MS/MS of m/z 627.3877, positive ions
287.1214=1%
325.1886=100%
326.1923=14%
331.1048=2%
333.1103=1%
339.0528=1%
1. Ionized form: [2M+Na]+
2. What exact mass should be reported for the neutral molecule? 302.1994
3. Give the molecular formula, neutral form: C18H26N2O2
4. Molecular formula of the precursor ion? C36H52N4NaO4+
5. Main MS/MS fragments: 325.1886 C18H26N2NaO2+
6. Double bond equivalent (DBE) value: 7
7. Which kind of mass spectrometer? Bruker timsTOF Pro 2
8. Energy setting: 60 eV
9. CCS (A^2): 251.7
